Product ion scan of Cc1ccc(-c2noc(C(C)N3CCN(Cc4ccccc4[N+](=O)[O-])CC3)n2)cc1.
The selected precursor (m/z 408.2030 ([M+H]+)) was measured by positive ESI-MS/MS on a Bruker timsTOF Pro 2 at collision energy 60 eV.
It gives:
(70.065,7)|(78.047,26)|(84.081,18)|(91.055,12)|(97.076,39)|(100.076,7)|(111.092,15)|(112.100,38)|
(116.049,11)|(131.061,18)|(136.040,42)|(144.079,10)|(145.077,10)|(157.076,10)|(186.103,8)|(214.135,100)
